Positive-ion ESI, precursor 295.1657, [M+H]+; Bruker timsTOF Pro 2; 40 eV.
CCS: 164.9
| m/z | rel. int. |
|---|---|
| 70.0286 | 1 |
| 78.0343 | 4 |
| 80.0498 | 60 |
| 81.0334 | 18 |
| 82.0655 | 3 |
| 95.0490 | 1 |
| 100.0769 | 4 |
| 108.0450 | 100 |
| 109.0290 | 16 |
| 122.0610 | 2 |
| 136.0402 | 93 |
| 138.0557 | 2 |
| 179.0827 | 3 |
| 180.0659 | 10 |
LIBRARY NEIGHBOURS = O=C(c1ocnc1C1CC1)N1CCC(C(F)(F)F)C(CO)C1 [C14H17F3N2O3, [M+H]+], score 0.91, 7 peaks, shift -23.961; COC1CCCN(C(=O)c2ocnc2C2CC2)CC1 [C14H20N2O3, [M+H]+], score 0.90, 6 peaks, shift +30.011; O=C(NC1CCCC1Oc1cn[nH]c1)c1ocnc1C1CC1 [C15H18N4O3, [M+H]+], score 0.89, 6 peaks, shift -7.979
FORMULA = C15H22N2O4
SMILES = CC(C)OCC1CN(C(=O)c2ocnc2C2CC2)CCO1
